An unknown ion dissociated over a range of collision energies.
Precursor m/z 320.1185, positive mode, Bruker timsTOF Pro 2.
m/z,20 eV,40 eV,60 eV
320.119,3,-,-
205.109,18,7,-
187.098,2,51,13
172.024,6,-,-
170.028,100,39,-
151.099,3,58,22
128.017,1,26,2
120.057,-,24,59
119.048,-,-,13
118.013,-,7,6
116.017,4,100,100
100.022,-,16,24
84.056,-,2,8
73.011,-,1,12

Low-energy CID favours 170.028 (C7H8NO2S+), whereas high-energy CID favours 116.017 (C4H6NOS+).
Adduct	[M+H]+
Fragments	205.109 C10H13N4O+; 187.098 C10H11N4+; 170.028 C7H8NO2S+; 151.099 C7H11N4+; 128.017 C5H6NOS+; 120.057 C6H6N3+; 116.017 C4H6NOS+; 100.022 C4H6NS+
Formula	C14H17N5O2S
Smiles	Cc1csc(=O)n1CCC(=O)Nc1ccn(CCCC#N)n1
